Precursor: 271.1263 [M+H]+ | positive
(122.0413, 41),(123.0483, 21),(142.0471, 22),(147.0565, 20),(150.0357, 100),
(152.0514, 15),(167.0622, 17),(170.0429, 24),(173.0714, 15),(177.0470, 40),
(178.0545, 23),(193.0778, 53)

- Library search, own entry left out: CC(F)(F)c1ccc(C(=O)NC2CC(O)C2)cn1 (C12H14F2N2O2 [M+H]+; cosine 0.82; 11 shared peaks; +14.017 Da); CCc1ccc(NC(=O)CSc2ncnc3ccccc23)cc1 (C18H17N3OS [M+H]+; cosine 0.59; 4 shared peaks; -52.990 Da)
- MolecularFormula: C13H16F2N2O2
- Give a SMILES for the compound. CC1(O)CC(NC(=O)c2ccc(C(C)(F)F)nc2)C1
- Name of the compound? 6-(1,1-difluoroethyl)-N-[(1r,3s)-3-hydroxy-3-methylcyclobutyl]pyridine-3-carboxamide
- Which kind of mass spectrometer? Bruker timsTOF Pro 2
- Which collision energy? 40 eV
- Collision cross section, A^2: 165.8
